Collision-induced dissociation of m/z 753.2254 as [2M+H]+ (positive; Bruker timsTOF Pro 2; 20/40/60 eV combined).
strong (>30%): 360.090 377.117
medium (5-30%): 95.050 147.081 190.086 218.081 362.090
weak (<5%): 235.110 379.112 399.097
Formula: C18H20N2O5S
Precursor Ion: C36H41N4O10S2+
Fragments: 360.090 C18H18NO5S+, 218.081 C12H12NO3+, 190.086 C11H12NO2+, 95.050 C6H7O+
Smiles: O=S(=O)(Cc1ccc(C(=O)NC2CCCC2C(N)=O)o1)c1ccccc1
